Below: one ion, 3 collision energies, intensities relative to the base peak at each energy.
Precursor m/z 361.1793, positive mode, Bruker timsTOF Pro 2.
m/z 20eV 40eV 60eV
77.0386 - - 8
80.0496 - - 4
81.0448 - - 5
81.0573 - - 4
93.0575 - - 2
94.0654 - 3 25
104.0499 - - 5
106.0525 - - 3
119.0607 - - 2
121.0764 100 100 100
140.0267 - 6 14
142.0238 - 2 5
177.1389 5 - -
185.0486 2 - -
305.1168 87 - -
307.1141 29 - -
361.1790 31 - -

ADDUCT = [M+H]+
FORMULA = C19H25ClN4O
SMILES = CC(C)(C)n1ncc2c1CCCC2NC(=O)CNc1ccccc1Cl
